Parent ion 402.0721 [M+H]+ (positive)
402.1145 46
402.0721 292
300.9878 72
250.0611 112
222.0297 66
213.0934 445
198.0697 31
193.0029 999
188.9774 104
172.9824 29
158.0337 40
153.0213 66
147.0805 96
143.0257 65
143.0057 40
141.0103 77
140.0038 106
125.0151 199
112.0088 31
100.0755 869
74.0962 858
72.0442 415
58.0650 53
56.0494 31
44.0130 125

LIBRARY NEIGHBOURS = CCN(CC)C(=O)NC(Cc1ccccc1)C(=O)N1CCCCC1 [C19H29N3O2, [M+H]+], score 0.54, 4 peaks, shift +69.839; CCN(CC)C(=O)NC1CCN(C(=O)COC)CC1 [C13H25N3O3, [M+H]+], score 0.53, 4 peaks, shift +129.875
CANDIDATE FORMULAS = C20H17FNO3PS (-0.6 ppm), C18H12FN3O7 (-2.8 ppm), C16H20ClF4NS2 (-3.4 ppm), C16H20ClN3O3S2 (+3.4 ppm), C20H14F2NO4P (+4.9 ppm); 104 CHNOPSFCl formulas within 5 ppm
FORMULA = C16H20ClN3O3S2
SMILES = CCN(CC)C(=O)Cc1csc(NS(=O)(=O)c2cccc(Cl)c2C)n1
INSTRUMENT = Orbitrap ID-X
COLLISION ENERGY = merged NCE 20/45/60
